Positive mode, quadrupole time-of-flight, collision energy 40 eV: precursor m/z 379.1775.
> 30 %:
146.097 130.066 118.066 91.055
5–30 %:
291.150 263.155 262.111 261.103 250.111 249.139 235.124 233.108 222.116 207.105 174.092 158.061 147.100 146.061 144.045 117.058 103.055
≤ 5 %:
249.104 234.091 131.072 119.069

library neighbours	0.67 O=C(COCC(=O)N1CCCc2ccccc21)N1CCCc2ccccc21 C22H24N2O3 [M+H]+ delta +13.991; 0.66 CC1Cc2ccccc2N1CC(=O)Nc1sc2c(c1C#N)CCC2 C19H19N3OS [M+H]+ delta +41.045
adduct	[M+H]+
formula	C21H22N4O3
fragments	146.097 C10H12N+, 144.045 C9H6NO+, 130.066 C9H8N+, 118.066 C8H8N+, 91.055 C7H7+
smiles	CCC(C(=O)OC)N(C(=O)c1cn(-c2cccc(C)c2)nn1)c1ccccc1
